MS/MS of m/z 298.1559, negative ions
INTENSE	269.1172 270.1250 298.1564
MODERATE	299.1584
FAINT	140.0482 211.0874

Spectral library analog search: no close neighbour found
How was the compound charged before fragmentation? [M-H]-
So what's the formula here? C17H21N3O2
Write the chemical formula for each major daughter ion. 270.1250 C15H16N3O2-, 269.1172 C15H15N3O2-, 140.0482 C5H6N3O2-
NEUTRAL_LOSSES: C2H4 (ethylene) to 270.1250
Detected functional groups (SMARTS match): amide, benzene ring, pyrazole
Structure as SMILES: CCOc1cc(C(=O)N(C)CC2(c3ccccc3)CC2)n[nH]1
Instrument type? Bruker timsTOF Pro 2
Collision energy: 20/40/60 eV combined
Collision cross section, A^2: 177.5
